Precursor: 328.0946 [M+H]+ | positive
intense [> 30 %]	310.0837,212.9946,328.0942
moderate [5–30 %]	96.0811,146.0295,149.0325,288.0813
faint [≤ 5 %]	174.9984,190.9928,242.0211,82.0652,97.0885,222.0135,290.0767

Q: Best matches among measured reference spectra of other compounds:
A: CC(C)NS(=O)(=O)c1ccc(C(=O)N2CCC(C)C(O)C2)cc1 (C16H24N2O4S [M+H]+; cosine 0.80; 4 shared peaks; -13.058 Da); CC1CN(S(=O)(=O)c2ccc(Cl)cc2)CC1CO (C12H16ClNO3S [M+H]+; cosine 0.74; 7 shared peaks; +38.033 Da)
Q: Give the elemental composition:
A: C11H16F3N3O3S
Q: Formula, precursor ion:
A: C11H17F3N3O3S+
Q: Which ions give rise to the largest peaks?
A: 310.0837 C11H15F3N3O2S+, 212.9946 C5H4F3N2O2S+, 96.0811 C6H10N+
Q: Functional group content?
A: alcohol, sulfonamide, pyrrolidine, pyrazole, trifluoromethyl
Q: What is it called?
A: [(3S,4S)-4-methyl-1-{[1-methyl-3-(trifluoromethyl)-1H-pyrazol-4-yl]sulfonyl}pyrrolidin-3-yl]methanol
Q: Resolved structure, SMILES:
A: CC1CN(S(=O)(=O)c2cn(C)nc2C(F)(F)F)CC1CO
Q: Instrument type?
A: Bruker timsTOF Pro 2
Q: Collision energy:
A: stepped 20/40/60 eV
Q: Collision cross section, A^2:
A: 161.3
